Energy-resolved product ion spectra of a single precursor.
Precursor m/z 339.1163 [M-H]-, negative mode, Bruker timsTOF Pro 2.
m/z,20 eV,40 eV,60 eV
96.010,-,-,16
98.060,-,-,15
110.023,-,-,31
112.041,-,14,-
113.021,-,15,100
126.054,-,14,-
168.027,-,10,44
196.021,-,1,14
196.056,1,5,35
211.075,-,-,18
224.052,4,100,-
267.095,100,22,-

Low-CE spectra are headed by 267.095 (C13H13F2N2O2-); high-CE spectra are headed by 113.021 (C6H3F2-).
Formula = C16H18F2N2O4
Smiles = CN1CC(C(=O)N(CCC(=O)O)Cc2ccc(F)c(F)c2)CC1=O
